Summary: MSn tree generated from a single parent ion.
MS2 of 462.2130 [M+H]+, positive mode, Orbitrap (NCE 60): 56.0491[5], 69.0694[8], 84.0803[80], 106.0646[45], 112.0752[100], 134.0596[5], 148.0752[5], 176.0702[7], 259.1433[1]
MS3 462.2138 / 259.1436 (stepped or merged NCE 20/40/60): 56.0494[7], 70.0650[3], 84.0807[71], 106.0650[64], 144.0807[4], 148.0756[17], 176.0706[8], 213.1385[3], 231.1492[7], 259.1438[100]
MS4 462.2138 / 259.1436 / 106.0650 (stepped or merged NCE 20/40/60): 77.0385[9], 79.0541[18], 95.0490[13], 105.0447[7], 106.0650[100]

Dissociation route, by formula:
C25H28N5O4+, minus C10H9N3O2 gives C15H19N2O2+, minus C8H11NO2 gives C7H8N+
FORMULA	C25H27N5O4
CLASS	Organoheterocyclic compounds > Azoles > Oxadiazoles
NAME	N-[4-(5-{1-[2-(4-ACETAMIDOPHENYL)ACETYL]PIPERIDIN-3-YL}-1,2,4-OXADIAZOL-3-YL)PHENYL]ACETAMIDE
SMILES	n1c(-c2ccc(NC(C)=O)cc2)noc1C1CCCN(C(=O)Cc2ccc(NC(C)=O)cc2)C1
